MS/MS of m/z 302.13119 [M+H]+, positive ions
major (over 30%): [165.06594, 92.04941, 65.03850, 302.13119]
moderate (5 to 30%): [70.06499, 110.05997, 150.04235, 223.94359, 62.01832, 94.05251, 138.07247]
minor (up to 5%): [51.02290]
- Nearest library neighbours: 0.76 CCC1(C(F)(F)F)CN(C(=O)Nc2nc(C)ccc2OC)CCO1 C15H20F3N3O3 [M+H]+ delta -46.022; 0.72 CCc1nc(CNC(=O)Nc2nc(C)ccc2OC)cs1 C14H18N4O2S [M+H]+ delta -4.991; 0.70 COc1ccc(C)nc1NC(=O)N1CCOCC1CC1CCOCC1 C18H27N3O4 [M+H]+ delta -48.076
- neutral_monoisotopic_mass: 301.1238
- Which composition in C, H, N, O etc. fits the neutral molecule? C13H17F2N3O3
- Formula, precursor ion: C13H18F2N3O3+
- What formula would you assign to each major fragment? 165.06594 C8H9N2O2+, 92.04941 C6H6N+, 70.06499 C4H8N+
- Identify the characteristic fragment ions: 70.06499 = pyrrolinium (proline/pyrrolidine immonium)
- Functional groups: methoxy, urea, pyridine, pyrrolidine
- Structure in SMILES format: COc1ccc(C)nc1NC(=O)N1CCC(OC(F)F)C1
- Instrument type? Orbitrap ID-X, MSn scans merged into one pseudo-MS2
- Which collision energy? stepped or merged NCE 20/30/40/60
